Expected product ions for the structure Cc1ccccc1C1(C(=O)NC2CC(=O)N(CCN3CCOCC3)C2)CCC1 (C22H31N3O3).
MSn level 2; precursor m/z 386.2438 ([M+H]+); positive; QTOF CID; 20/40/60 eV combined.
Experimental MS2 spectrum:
strong (>30%): 110.0606 386.2456
medium (5-30%): 82.0658 197.1289
weak (<5%): 114.0919 117.0703 145.1016 299.1761
CCS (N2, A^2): 189.7
